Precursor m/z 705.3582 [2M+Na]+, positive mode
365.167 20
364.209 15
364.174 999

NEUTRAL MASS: 341.1852
FORMULA: C18H23N5O2
FRAGMENTS: 364.174 C18H23N5NaO2+
INSTRUMENT: Bruker timsTOF Pro 2
COLLISION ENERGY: stepped 20/40/60 eV
CCS: 287.1
